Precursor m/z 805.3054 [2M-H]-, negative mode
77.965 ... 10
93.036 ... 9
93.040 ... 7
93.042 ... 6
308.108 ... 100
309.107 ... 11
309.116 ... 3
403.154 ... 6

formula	C20H25N3O4S
groups	amide; sulfonamide; benzene ring; piperidine
smiles	NS(=O)(=O)N1CCC(C(=O)NCc2ccccc2COc2ccccc2)CC1
instrument	Bruker timsTOF Pro 2
collision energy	60 eV
ccs	274.8
